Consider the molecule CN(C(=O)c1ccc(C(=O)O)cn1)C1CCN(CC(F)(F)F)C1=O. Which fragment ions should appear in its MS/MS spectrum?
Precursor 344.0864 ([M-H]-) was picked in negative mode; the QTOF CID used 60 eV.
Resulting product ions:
78.0355/55%, 91.0307/100% [C5H3N2-], 92.0517/59%, 104.0508/79%, 111.0360/88%, 120.0445/97% [C7H6NO-], 131.0609/67% [C8H7N2-], 132.0323/56%,
146.0468/89%, 159.0561/56% [C9H7N2O-], 186.0447/71%, 200.0628/57%
